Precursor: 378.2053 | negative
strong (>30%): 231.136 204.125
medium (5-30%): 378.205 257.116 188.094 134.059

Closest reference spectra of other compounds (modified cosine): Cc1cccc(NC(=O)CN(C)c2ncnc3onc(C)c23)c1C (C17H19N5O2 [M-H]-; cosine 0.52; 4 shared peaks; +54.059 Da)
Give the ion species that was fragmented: [M-H]-
What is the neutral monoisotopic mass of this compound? 379.2121
Formula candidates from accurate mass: C22H28F3NO (+0.7 ppm), C20H25N7O (+1.4 ppm), C16H33N3O5S (-4.0 ppm), C18H35FNO2PS (+4.1 ppm); 23 CHNOPSFCl formulas within 5 ppm
Which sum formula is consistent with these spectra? C20H25N7O
Label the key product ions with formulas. 257.116 C12H13N6O-, 231.136 C11H15N6-, 204.125 C10H14N5-, 188.094 C9H10N5-, 134.059 C6H6N4-
Putative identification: 4-{3-ETHYL-[1,2,4]TRIAZOLO[4,3-B]PYRIDAZIN-7-YL}-N-(4-ETHYLPHENYL)PIPERAZINE-1-CARBOXAMIDE
Annotation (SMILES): CCc1ccc(NC(=O)N2CCN(c3cnn4c(CC)nnc4c3)CC2)cc1
Which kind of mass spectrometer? Orbitrap ID-X
Collision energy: NCE 20%
